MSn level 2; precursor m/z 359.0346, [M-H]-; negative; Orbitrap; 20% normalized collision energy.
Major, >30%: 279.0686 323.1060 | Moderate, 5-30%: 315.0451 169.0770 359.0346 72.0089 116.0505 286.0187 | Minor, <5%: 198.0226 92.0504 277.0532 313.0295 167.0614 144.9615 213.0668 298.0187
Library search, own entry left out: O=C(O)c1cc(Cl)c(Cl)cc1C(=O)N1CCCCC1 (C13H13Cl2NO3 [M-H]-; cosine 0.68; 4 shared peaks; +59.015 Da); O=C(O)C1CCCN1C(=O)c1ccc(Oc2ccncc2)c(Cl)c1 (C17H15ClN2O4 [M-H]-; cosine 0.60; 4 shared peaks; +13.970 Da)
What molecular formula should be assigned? C18H14Cl2N2O2
Identify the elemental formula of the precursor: C18H13Cl2N2O2-
For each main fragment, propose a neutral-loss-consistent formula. 315.0451 C17H13Cl2N2-, 279.0686 C17H12ClN2-, 169.0770 C11H9N2-
What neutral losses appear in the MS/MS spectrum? CO2 (carbon dioxide) to 315.0451
Classification: Alkaloids and derivatives / Harmala alkaloids
Enter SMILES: O=C(O)C1Cc2c([nH]c3ccccc23)C(c2ccc(Cl)cc2Cl)N1
What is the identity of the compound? GNF-Pf-4188
